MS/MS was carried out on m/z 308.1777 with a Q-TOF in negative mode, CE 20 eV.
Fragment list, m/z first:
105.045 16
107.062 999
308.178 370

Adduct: [M-H]-
Candidate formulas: C17H28NO2P (-2.6 ppm), C19H23N3O (+2.8 ppm), C9H21F2N9O (+4.1 ppm); 15 CHNOPSFCl formulas within 10 ppm
Deduce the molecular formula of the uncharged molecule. C19H23N3O
Which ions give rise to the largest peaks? 107.062 C6H7N2-
Compound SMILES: C1CCC(NC(=O)C(C)c2cncnc2)(c2cccc(C)c2)C1
